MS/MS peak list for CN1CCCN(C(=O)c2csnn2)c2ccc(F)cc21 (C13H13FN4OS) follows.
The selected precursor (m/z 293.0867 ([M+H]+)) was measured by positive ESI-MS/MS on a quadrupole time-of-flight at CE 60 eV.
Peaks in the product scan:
m/z 83.029 = 13%; 84.975 = 24%; 110.041 = 22%; 134.041 = 19%; 135.048 = 14%; 136.051 = 13%; 137.052 = 48%; 148.057 = 30%; 149.054 = 24%; 150.062 = 18%; 151.068 = 100%; 161.055 = 13%; 162.068 = 13%; 163.067 = 18%; 164.074 = 9%; 173.052 = 14%; 174.060 = 16%; 175.067 = 79%; 188.074 = 15%; 189.082 = 10%.
